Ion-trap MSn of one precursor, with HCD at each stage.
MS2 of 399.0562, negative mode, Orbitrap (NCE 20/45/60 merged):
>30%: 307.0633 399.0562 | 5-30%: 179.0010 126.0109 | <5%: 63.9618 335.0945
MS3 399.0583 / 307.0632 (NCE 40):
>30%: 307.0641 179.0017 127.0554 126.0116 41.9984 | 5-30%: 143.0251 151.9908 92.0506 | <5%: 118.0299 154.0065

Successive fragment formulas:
C20H16ClN2O3S-, minus C2H4O2S gives C18H12ClN2O-
{"adduct": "[M-H]-", "formula": "C20H17ClN2O3S", "smiles": "O=C(Nc1ccc(Cl)c(N2CCCS2(=O)=O)c1)c1cccc2ccccc12"}
